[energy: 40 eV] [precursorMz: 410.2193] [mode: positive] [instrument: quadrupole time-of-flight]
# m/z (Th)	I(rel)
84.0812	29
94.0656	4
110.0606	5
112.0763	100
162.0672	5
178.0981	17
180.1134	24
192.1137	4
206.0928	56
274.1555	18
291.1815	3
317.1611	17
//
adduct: [M+H]+
fragments: 317.1611 C16H21N4O3+; 274.1555 C15H20N3O2+; 206.0928 C10H12N3O2+; 180.1134 C9H14N3O+; 178.0981 C9H12N3O+; 162.0672 C8H8N3O+; 112.0763 C6H10NO+; 84.0812 C5H10N+
diagnostic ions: 84.0812 = tetrahydropyridinium (piperidine type)
formula: C22H27N5O3
smiles: O1CCN(c2ccc(NC(=O)C3CCN(C(=O)Nc4ccccc4)CC3)cn2)CC1
